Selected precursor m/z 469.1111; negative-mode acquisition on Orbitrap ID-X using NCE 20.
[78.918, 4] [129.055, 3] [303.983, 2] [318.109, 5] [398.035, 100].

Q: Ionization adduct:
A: [M-H]-
Q: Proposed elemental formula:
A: C20H23BrN8O
Q: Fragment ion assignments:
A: 398.035 C16H13BrN7O-, 318.109 C16H12N7O-, 78.918 Br-
Q: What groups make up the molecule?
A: aniline nitrogen; urea; benzene ring; pyrrolidine; imidazole; pyrimidine; aryl bromide
Q: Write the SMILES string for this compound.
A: O=C(Nc1cccc(Nc2ncc(Br)c(NCCc3cnc[nH]3)n2)c1)N1CCCC1
